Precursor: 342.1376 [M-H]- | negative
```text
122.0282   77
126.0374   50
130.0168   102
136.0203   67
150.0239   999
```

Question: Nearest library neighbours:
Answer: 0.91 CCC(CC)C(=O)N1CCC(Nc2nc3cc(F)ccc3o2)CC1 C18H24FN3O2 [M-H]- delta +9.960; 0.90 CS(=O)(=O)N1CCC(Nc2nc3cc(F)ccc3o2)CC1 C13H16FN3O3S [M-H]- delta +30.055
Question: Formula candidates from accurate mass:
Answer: C17H18FN5O2 (+1.2 ppm), C9H19F6N5O2 (+1.7 ppm), C13H26FNO6S (-4.7 ppm), C12H24F2N3O4P (-6.9 ppm), C12H16F3N9 (-9.3 ppm); 48 CHNOPSFCl formulas within 10 ppm
Question: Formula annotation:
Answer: C17H18FN5O2
Question: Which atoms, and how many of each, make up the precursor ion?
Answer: C17H17FN5O2-
Question: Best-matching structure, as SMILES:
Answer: n1ccn(C)c1C1C(CNc2nc3cc(F)ccc3o2)CC(=O)N1C
Question: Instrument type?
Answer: Bruker timsTOF Pro 2
Question: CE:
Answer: 60 eV
Question: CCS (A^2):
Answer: 181.0
